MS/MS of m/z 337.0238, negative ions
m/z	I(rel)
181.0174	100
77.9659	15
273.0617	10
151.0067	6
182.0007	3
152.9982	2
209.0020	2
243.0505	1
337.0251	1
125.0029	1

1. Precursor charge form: [M-H]-
2. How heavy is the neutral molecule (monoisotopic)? 338.0303
3. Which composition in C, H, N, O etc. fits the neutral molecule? C12H13ClF2N2O3S
4. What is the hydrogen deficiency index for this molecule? 6
5. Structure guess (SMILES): NS(=O)(=O)c1ccc(C(=O)N2CC(CC(F)F)C2)cc1Cl
6. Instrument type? Bruker timsTOF Pro 2
7. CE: 40 eV
8. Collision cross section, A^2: 179.6
